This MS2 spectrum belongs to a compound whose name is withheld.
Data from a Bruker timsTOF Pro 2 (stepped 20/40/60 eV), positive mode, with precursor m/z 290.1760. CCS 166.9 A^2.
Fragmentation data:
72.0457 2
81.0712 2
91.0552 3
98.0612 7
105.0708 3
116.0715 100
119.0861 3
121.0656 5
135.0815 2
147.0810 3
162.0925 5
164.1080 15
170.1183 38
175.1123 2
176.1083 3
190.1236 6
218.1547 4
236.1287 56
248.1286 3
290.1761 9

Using [M+H]+, the arithmetic 290.1760 - 1.0073 gives 289.1687 Da for M.
For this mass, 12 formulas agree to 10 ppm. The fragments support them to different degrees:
C17H23NO3 +3.2 ppm, 98%
C11H24N5O2P +6.8 ppm, 94%
C10H20FN7O2 +8.6 ppm, 95%
In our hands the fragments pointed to C17H23NO3: +3.2 ppm, RDBE 7.
Reading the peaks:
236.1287 C13H18NO3+, loss of C4H6
190.1236 C12H16NO+, loss of C5H8O2
170.1183 C9H16NO2+, loss of C8H8O
164.1080 C10H14NO+, loss of C7H10O2
162.0925 C10H12NO+, loss of C7H12O2
116.0715 C5H10NO2+, loss of C12H14O
98.0612 C5H8NO+, loss of C12H16O2
Possible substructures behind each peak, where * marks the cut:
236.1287 *OC(C)C(=O)N1CCOc2ccc(C)cc2C1
164.1080 *N1CCOc2ccc(C)cc2C1
162.0925 *N1CCOc2ccc(C)cc2C1
The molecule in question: 2-(cyclopropylmethoxy)-1-(7-methyl-2,3,4,5-tetrahydro-1,4-benzoxazepin-4-yl)propan-1-one (C17H23NO3), SMILES Cc1ccc2c(c1)CN(C(=O)C(C)OCC1CC1)CCO2.
